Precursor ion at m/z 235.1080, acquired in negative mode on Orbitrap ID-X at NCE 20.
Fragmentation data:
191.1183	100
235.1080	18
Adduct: [M-H]-
Candidate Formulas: C7H17ClN6O (+0.2 ppm), C6H17N6O2P (+0.9 ppm), C10H18F2N2S (-2.5 ppm), C12H16N2O3 (-3.5 ppm), C12H19ClF2 (+4.0 ppm)
Formula: C12H16N2O3
Fragments: 191.1183 C11H15N2O-
Smiles: CC(C)(C)CNC(=O)c1ccc(C(=O)O)cn1
